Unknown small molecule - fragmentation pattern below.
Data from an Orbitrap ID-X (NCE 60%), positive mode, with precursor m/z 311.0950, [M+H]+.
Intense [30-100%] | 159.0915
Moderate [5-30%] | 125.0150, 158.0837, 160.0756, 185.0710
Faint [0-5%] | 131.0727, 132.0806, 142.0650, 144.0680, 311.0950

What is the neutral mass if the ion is [M+H]+? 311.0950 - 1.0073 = 310.0877 Da.
30 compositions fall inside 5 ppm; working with C18H15ClN2O (+1.4 ppm; RDBE 12).
Can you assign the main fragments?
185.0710 C11H9N2O+, loss of C7H7Cl
159.0915 C10H11N2+, loss of C8H5ClO
158.0837 C10H10N2+, loss of C8H6ClO
125.0150 C7H6Cl+, loss of C11H10N2O; chlorobenzyl
Fragmentation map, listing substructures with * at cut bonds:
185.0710 *C(=O)Nc1cccc2nc(C)ccc12
159.0915 *Nc1cccc2nc(C)ccc12
158.0837 *Nc1cccc2nc(C)ccc12
125.0150 *Cc1ccc(Cl)cc1
Pretty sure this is 2-(4-chlorophenyl)-N-(2-methylquinolin-5-yl)acetamide, C18H15ClN2O, SMILES Cc1ccc2c(NC(=O)Cc3ccc(Cl)cc3)cccc2n1.
